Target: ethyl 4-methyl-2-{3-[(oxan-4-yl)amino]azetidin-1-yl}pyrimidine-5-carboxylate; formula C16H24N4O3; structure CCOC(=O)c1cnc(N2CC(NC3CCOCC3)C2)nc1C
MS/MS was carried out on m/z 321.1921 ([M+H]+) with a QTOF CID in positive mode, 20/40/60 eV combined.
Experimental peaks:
strong (>30%): 321.193 192.077 220.108
medium (5-30%): 166.062 194.092 137.035 140.107 180.077 208.108 293.161 182.093 222.124 154.061 148.051 146.072 174.067
weak (<5%): 94.029 96.081 249.134 119.024
